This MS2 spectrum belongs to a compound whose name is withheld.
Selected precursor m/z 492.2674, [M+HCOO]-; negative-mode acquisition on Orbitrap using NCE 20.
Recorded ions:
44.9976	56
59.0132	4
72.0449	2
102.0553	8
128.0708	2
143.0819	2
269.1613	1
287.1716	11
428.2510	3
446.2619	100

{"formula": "C19H37N5O7", "name": "sisomicin", "smiles": "CNC1C(O)C(OC2C(N)CC(N)C(OC3OC(CN)=CCC3N)C2O)OCC1(C)O"}
